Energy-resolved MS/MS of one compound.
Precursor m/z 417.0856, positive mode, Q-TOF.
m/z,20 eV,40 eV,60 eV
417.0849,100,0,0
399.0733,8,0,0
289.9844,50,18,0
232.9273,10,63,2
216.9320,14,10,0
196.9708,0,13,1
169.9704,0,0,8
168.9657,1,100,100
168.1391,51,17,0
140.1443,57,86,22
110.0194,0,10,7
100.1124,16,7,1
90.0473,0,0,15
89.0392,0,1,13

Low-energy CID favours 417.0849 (C17H26BrN2O3S+), whereas high-energy CID favours 168.9657 (C7H6Br+).
Q: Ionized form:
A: [M+H]+
Q: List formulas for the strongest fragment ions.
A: 289.9844 C10H13BrNO2S+, 232.9273 C7H6BrO2S+, 216.9320 C7H6BrOS+, 168.9657 C7H6Br+, 168.1391 C10H18NO+, 140.1443 C9H18N+, 100.1124 C6H14N+, 90.0473 C7H6+
Q: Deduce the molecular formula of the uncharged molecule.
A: C17H25BrN2O3S
Q: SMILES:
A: Cc1cc(Br)ccc1S(=O)(=O)NC(C)(C)C(=O)NCC1CCCC1
